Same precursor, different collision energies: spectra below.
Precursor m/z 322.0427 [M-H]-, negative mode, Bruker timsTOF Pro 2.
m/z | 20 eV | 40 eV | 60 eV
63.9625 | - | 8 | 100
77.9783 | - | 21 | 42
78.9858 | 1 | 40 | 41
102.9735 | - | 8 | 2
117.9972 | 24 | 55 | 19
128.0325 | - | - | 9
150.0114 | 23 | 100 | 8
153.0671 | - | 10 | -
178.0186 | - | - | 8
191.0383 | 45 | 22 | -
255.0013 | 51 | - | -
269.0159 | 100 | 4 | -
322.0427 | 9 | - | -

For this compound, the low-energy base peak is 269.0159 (C11H10ClN2O2S-) and the high-energy base peak is 63.9625 (O2S-).
fragments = 269.0159 C11H10ClN2O2S-, 255.0013 C10H8ClN2O2S-, 191.0383 C10H8ClN2-, 78.9858 CH3O2S-, 77.9783 CH2O2S-, 63.9625 O2S-
formula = C14H14ClN3O2S
smiles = Clc1ccc(-n2ccc(CS(=O)(=O)CCCC#N)n2)cc1
name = 4-{[1-(4-chlorophenyl)-1H-pyrazol-3-yl]methanesulfonyl}butanenitrile
